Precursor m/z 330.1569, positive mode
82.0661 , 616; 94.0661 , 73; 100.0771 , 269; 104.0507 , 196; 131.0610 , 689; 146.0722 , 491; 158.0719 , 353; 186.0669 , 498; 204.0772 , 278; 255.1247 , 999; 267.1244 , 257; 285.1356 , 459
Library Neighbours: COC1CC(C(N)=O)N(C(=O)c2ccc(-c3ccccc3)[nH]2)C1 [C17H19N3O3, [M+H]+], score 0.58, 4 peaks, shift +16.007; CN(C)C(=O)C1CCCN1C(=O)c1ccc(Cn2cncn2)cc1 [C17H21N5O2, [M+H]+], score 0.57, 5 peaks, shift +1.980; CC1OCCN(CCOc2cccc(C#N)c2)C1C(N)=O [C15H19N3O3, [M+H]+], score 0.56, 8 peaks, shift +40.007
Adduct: [M+H]+
Neutral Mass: 329.1488
Candidate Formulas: C16H19N5O3 (+2.5 ppm), C11H20ClN9O (+5.1 ppm), C16H19F4N3 (-5.7 ppm), C13H25F2NO4S (+7.3 ppm), C16H22ClF2N3 (+7.9 ppm); 41 CHNOPSFCl formulas within 10 ppm
Formula: C16H19N5O3
Fragments: 255.1247 C14H15N4O+; 186.0669 C10H8N3O+; 82.0661 C5H8N+
Smiles: NC(=O)C1(NC(=O)Cn2cnc(-c3ccccc3)n2)CCOCC1
Name: 4-[2-(3-phenyl-1H-1,2,4-triazol-1-yl)acetamido]oxane-4-carboxamide
Instrument: Bruker timsTOF Pro 2
Collision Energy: 40 eV
Ccs: 182.1
